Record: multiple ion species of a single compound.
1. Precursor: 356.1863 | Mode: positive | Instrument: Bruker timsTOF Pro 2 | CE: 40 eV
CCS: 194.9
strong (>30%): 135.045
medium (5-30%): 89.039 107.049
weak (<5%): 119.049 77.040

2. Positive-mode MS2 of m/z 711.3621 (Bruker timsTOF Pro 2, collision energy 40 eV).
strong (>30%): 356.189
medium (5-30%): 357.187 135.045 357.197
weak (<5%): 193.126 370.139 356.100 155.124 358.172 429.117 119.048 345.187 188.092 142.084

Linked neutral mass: 355.1790 from 356.1863 as [M+H]+; 355.1774 from 711.3621 as [2M+H]+
Formula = C21H25NO4
Fragments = from the [2M+H]+ precursor, 356.189 C21H26NO4+; 135.045 C8H7O2+
Name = [3-(6,7-diethoxy-1,2,3,4-tetrahydroisoquinoline-2-carbonyl)phenyl]methanol
Smiles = CCOc1cc2c(cc1OCC)CN(C(=O)c1cccc(CO)c1)CC2
